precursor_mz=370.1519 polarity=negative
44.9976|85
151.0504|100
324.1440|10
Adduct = [M+HCOO]-
Formula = C17H19N5O2
Smiles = CCn1c(CCNC(=O)c2ccc(OC)nc2)nc2cccnc21
Instrument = Orbitrap ID-X
Collision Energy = NCE 20%
